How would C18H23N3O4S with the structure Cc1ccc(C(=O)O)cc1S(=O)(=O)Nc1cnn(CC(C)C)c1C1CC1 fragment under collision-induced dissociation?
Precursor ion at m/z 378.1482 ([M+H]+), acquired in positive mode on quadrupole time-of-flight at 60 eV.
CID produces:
ABUNDANT [over 30%]: 95.0610, 118.0416 [C6H4N3+], 122.0717 [C6H8N3+], 136.0872 [C7H10N3+] | LESS ABUNDANT [5 to 30%]: 92.0502 [C6H6N+], 105.0454 [C6H5N2+], 108.0561
CCS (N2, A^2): 186.3
